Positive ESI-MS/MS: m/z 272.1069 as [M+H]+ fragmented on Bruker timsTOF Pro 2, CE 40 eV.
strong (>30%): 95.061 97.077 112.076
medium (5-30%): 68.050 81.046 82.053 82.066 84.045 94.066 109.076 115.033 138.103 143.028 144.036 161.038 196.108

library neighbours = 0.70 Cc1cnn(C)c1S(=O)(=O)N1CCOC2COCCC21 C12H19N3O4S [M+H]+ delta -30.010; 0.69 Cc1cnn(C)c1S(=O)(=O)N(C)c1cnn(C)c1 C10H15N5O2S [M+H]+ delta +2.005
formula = C11H17N3O3S
fragments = 143.028 C5H7N2OS+; 112.076 C6H10NO+; 97.077 C5H9N2+; 95.061 C5H7N2+; 94.066 C6H8N+; 84.045 C4H6NO+; 82.066 C5H8N+; 82.053 C4H6N2+
smiles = c1(S(=O)(=O)N2CCOCC23CC3)c(C)cnn1C
name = 4-[(1,4-dimethyl-1H-pyrazol-5-yl)sulfonyl]-7-oxa-4-azaspiro[2.5]octane
